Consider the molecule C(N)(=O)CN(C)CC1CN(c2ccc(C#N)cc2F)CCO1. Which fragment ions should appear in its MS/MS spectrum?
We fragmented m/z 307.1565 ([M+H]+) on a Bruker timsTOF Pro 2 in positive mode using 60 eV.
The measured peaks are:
102.034:743 120.025:313[C7H3FN+] 122.040:136[C7H5FN+] 134.041:201[C8H5FN+] 147.036:773[C8H4FN2+] 149.051:999[C8H6FN2+] 160.044:139[C9H5FN2+] 163.067:273[C9H8FN2+]
